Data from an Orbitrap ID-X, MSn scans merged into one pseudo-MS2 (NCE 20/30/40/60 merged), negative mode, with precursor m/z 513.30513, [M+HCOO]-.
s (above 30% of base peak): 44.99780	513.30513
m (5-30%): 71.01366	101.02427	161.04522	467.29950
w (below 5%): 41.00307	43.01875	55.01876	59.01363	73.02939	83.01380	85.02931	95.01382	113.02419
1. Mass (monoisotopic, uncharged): 468.3087
2. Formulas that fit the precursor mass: C20H42F2N6O2S (+2.4 ppm), C25H45ClN4S (+3.4 ppm), C17H41ClN10O3 (+3.8 ppm), C26H44O7 (-3.8 ppm); 38 CHNOPSFCl formulas within 5 ppm
3. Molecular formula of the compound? C26H44O7
4. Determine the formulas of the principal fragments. 161.04522 C6H9O5-, 71.01366 C3H3O2-, 44.99780 CHO2-
5. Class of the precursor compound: Prenol lipids / Terpene glycosides
6. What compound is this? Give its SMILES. C1CC23CC(CCC2C2(C)CCC(OC4OC(CO)C(O)C(O)C4O)C(C)(C)C12)C(C)(O)C3
7. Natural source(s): Smallanthus macvaughii
